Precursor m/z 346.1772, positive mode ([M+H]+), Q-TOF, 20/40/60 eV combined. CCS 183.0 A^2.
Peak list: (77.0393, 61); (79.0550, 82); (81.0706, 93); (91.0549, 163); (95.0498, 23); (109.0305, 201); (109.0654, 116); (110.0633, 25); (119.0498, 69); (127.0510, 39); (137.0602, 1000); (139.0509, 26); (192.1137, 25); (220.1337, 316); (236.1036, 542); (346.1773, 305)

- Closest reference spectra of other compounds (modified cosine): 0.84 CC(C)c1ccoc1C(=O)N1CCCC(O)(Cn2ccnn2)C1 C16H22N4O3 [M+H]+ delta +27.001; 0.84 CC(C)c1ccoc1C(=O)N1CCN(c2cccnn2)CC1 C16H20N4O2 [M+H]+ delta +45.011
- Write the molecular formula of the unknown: C18H23N3O4
- Report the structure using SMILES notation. Cc1c(C(=O)O)cnn1C1CCN(C(=O)c2occc2C(C)C)CC1
